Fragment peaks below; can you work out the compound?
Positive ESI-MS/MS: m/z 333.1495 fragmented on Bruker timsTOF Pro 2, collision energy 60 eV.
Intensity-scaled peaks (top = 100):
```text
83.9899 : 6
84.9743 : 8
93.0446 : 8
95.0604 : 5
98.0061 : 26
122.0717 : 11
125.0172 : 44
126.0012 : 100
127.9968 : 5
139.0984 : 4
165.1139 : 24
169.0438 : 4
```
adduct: [M+H]+
formula: C15H20N6OS
smiles: Cc1nc(C(=O)N2CCN(c3ccnc(N(C)C)n3)CC2)cs1
